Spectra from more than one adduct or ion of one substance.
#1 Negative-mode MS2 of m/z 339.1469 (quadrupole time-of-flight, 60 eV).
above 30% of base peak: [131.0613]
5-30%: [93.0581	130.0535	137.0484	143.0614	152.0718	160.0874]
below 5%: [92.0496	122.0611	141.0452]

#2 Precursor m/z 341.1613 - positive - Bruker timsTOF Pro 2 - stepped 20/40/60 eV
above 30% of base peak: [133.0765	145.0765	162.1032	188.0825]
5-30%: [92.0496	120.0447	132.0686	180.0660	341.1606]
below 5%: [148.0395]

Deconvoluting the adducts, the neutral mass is 340.1542 from 339.1469 as [M-H]-; 340.1540 from 341.1613 as [M+H]+.
1. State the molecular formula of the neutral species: C18H20N4O3
2. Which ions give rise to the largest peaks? from the [M+H]+ precursor, 188.0825 C10H10N3O+, 180.0660 C9H10NO3+, 162.1032 C9H12N3+, 145.0765 C9H9N2+, 133.0765 C8H9N2+
3. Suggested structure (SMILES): COC(=O)c1c(C)[nH]c(C(=O)NCCc2nc3ccccc3[nH]2)c1C
